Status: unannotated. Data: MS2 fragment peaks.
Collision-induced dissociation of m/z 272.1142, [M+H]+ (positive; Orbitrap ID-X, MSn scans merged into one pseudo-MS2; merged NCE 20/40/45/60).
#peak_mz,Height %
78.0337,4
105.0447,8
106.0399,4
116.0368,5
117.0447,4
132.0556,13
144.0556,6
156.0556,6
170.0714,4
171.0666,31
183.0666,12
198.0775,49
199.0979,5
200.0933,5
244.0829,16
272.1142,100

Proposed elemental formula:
C13H13N5O2
Any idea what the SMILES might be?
CCn1ncc(-c2ccnc3cc(C(=O)O)nn23)c1C
